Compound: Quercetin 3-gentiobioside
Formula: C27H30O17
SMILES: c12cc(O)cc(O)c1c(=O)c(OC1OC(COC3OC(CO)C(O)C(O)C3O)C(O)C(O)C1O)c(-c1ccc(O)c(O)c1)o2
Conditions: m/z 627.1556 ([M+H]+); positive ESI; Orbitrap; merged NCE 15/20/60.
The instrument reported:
30-100%: 303.050. 5-30%: 145.049 85.028. 0-5%: 465.102 257.044 229.049 163.060 127.039 97.028 81.033 69.033 61.028.
